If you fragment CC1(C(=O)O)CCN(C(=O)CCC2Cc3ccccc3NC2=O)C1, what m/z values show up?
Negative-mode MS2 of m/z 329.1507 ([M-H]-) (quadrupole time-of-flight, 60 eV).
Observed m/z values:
pic 144.0449 / 100 [C9H6NO-]
pic 158.0604 / 84 [C10H8NO-]
pic 146.0612 / 57 [C9H8NO-]
pic 128.0720 / 40 [C6H10NO2-]
pic 130.0657 / 25 [C9H8N-]
pic 131.0375 / 11 [C8H5NO-]
pic 157.0521 / 9
pic 116.0496 / 9 [C8H6N-]
